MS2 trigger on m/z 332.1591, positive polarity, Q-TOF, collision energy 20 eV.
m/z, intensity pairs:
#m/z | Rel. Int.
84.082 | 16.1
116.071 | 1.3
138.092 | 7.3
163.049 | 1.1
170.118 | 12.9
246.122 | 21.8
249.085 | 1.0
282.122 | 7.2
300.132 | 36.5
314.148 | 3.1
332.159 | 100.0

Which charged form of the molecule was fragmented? [M+H]+. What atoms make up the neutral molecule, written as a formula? C15H20F3N3O2. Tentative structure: O=C(CCOC)N1CCC(Nc2ccc(C(F)(F)F)cn2)CC1.
